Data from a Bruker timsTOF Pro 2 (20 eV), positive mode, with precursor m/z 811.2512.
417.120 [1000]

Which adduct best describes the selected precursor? [2M+Na]+. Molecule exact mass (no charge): 394.1304. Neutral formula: C20H18F4N2O2.
